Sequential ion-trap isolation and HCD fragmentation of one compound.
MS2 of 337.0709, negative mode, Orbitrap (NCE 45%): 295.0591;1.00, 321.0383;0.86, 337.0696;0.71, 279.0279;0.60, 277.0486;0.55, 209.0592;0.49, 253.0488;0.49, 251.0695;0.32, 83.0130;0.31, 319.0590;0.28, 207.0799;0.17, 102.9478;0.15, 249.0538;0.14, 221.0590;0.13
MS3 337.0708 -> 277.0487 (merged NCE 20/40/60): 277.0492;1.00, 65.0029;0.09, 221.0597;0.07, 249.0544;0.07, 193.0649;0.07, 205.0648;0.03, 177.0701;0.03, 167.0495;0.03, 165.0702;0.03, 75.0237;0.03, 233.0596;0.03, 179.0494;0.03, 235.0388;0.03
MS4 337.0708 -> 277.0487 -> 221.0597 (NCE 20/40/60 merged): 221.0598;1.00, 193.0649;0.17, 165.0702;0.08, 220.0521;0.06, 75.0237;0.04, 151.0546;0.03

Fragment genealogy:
C19H13O6- -(C2H4O2)-> C17H9O4- -(C2O2)-> C15H9O2-
1. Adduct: [M-H]-
2. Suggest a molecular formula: C19H14O6
3. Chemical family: Neoflavones
4. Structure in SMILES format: O=C(C)c1c(O)c(C(C)=O)c2oc(=O)cc(-c3ccccc3)c2c1O
